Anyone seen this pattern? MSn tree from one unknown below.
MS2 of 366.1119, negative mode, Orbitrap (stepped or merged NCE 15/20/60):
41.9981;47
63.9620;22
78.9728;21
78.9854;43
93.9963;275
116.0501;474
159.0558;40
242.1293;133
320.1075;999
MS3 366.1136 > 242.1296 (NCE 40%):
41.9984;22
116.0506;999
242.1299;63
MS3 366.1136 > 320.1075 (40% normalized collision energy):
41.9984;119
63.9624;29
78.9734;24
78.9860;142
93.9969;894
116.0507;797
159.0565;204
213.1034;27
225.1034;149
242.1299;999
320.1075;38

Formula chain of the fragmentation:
C16H20N3O5S- -(C2H4O4S)-> C14H16N3O-
C16H20N3O5S- -(CH2O2)-> C15H18N3O3S-
{"adduct": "[M+HCOO]-", "formula": "C15H19N3O3S", "smiles": "CS(=O)(=O)N1CCCC(NC(=O)c2cc3ccccc3[nH]2)C1"}
